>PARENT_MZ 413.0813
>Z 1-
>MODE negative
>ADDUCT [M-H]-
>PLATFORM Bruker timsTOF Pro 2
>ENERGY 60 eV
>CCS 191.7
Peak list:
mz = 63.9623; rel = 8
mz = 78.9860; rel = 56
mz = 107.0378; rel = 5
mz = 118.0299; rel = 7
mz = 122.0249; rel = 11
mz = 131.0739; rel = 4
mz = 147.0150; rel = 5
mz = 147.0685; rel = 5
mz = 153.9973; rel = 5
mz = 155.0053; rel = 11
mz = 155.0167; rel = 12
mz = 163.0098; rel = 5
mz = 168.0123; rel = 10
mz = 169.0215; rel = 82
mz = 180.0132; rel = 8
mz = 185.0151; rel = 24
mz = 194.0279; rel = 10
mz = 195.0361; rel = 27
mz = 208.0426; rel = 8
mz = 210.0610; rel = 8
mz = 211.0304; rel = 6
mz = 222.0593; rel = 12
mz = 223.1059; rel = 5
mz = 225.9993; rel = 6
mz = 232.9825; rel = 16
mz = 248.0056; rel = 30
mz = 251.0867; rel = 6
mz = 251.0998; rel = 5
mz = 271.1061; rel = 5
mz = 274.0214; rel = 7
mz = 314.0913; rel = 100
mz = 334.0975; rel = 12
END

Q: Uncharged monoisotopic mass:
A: 414.0895
Q: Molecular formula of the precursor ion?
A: C15H20F3N2O4S2-
Q: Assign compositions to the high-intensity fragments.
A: 248.0056 C8H10NO4S2-; 155.0167 C7H7O2S-; 78.9860 CH3O2S-
Q: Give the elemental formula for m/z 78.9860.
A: CH3O2S-
Q: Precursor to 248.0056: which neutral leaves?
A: C7H10F3N
Q: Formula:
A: C15H21F3N2O4S2
Q: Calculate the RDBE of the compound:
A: 5
Q: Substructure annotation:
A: tertiary amine, aniline nitrogen, benzene ring, piperidine, trifluoromethyl
Q: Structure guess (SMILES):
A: CS(=O)(=O)c1ccc(NC2CCCN(CC(F)(F)F)C2)c(S(C)(=O)=O)c1
